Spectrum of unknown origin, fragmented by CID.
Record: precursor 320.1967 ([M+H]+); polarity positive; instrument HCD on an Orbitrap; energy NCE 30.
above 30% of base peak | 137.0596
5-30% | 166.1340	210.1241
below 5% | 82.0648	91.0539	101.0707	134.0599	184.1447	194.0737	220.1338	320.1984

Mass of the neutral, [M+H]+ basis: 320.1967 - 1.0073 = 319.1894 Da
Q: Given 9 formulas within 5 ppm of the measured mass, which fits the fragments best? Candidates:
C17H25N3O3 -0.5 ppm, 99%
C11H26N7O2P +2.7 ppm, 98%
C10H22FN9O2 +4.3 ppm, 98%
Assigned: C17H25N3O3; ppm error -0.5; rings + double bonds 7.
MS2 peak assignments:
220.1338 C13H18NO2+, loss of C4H8N2O
210.1241 C10H16N3O2+, loss of C7H10O
166.1340 C9H16N3+, loss of C8H10O3
137.0596 C8H9O2+, loss of C9H17N3O
Each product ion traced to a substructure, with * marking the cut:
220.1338 *C1CCN(C(=O)c2ccoc2CCC)CC1
210.1241 *C(=O)N1CCC(N2CCCNC2=O)CC1
137.0596 *C(=O)c1ccoc1CCC
Pretty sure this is CCCc1occc1C(=O)N1CCC(N2CCCNC2=O)CC1 - formula checks out as C17H25N3O3.
